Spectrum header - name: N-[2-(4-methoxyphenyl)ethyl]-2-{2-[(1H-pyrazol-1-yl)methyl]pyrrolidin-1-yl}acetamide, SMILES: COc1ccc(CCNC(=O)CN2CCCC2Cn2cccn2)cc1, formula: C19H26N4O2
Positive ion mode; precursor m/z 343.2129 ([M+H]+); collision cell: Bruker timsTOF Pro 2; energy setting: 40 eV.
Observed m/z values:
84.0809(5), 96.0809(100), 112.0759(6), 124.0764(3), 135.0809(14), 164.1185(8), 190.0301(3), 275.1756(6)
CCS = 177.7
